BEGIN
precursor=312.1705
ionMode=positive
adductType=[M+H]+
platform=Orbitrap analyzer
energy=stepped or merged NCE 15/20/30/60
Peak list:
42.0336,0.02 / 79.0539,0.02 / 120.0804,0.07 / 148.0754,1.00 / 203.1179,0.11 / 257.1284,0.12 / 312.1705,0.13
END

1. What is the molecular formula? C18H21N3O2
2. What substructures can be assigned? amide; aniline nitrogen; benzene ring; pyridine
3. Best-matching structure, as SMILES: Cc1cc(OC2CN(C(=O)c3cccc(N(C)C)c3)C2)ccn1
4. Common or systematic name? N,N-dimethyl-3-{3-[(2-methylpyridin-4-yl)oxy]azetidine-1-carbonyl}aniline
